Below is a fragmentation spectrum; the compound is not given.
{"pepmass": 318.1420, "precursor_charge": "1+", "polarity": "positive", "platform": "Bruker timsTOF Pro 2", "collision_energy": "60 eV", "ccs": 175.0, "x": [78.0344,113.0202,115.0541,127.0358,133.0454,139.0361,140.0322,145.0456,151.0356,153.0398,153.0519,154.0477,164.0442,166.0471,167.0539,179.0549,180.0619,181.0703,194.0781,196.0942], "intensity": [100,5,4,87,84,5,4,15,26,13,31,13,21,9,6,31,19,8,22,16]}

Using [M+H]+, the arithmetic 318.1420 - 1.0073 gives 317.1347 Da for M.
Mass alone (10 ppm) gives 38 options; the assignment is C17H17F2N3O, error +2.4 ppm, RDBE 10.
Interpreting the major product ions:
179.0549 C10H7F2N+, loss of C7H11N2O
153.0519 C9H7F2+, loss of C8H11N3O
133.0454 C9H6F+, loss of C8H12FN3O
127.0358 C7H5F2+, loss of C10H13N3O
78.0344 C5H4N+, loss of C12H14F2N2O
Bond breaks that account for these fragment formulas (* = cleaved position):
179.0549 *C1CCN(*)C1c1ccc(F)c(F)c1
127.0358 *C(*)c1ccc(F)c(F)c1
78.0344 *c1ccccn1
Identification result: N-[2-(3,4-difluorophenyl)-1-methylpyrrolidin-3-yl]pyridine-2-carboxamide (C17H17F2N3O) with SMILES CN1CCC(NC(=O)c2ccccn2)C1c1ccc(F)c(F)c1.
